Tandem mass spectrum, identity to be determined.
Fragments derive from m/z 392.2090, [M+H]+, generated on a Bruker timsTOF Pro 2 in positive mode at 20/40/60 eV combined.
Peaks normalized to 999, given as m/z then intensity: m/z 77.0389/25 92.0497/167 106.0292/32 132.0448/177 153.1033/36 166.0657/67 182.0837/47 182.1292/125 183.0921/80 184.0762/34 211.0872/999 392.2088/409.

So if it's [M+H]+, the molecule itself is 392.2090 - 1.0073 = 391.2017 Da.
How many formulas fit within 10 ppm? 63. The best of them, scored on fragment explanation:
C19H26FN5O3 -0.6 ppm, 100%
C20H30N3O3P -1.9 ppm, 100%
C22H25N5O2 +2.3 ppm, 100%
C19H29N5O2S -6.3 ppm, 100%
Fragment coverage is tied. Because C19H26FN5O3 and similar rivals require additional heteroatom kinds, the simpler C22H25N5O2 is chosen (+2.3 ppm; RDBE 13).
So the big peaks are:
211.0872 C13H11N2O+, loss of C9H15N3O
183.0921 C12H11N2+, loss of C10H15N3O2
182.1292 C9H16N3O+, loss of C13H10N2O
132.0448 C8H6NO+, loss of C14H20N4O
92.0497 C6H6N+, loss of C16H20N4O2
Structure: Cn1cc(C2CN(C(=O)c3ccccc3NCc3cccnc3)CC2CO)cn1 (C22H25N5O2).
